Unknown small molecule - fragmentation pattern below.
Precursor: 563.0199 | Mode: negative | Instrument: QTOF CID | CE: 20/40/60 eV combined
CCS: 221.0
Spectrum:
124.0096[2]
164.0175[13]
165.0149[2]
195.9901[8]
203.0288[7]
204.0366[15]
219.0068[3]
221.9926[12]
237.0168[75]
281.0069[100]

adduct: [2M-H]-
formula: C11H10N2O3S2
smiles: Cc1cscc1C(=O)NCc1nc(C(=O)O)cs1
